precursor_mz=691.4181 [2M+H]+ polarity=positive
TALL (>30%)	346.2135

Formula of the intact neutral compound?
C19H27N3O3
MS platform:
Bruker timsTOF Pro 2
CE:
20 eV
CCS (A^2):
269.6
